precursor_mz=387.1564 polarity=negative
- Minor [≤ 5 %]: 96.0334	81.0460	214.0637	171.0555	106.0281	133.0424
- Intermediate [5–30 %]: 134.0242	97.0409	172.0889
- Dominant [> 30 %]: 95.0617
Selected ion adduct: [M-H]-
Suggest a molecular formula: C21H20N6O2
Key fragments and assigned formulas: 172.0889 C10H10N3-; 134.0242 C7H4NO2-; 97.0409 C4H5N2O-; 95.0617 C5H7N2-
Candidate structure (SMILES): Cc1cc(C)n(-c2ccc(C(=O)Nc3ccc(Oc4cc(C)[nH]n4)cc3)cn2)n1
Instrument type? Bruker timsTOF Pro 2
CE: 60 eV
CCS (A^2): 210.5
